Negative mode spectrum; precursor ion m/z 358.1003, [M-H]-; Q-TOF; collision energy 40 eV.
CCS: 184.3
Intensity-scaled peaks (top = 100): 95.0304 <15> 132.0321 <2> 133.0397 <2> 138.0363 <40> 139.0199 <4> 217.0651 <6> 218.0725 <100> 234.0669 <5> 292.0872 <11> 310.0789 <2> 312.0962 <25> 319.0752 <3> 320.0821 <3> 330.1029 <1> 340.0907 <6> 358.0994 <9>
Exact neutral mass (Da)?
359.1070
Determine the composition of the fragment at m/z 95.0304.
C6H4F-
Formula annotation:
C21H14FN3O2
Which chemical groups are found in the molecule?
amide, benzene ring, aryl fluoride
Identify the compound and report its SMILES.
O=C(Nc1ccccc1-c1nc2ccccc2[nH]c1=O)c1cccc(F)c1
So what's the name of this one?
3-fluoro-N-[2-(3-oxo-3,4-dihydroquinoxalin-2-yl)phenyl]benzamide
